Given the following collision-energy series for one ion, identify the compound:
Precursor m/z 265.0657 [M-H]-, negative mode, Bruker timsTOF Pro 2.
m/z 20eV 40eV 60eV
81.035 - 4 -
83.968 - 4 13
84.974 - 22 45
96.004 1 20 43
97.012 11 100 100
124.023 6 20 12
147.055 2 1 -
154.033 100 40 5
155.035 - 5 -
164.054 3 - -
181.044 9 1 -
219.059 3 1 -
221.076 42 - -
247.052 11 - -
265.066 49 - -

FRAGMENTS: 221.076 C11H13N2OS-, 154.033 C7H8NOS-, 124.023 C6H6NS-, 96.004 C5H4S-
FORMULA: C12H14N2O3S
SMILES: OC(=O)CN(C(=O)c1csc(C2CC2)n1)C1CC1
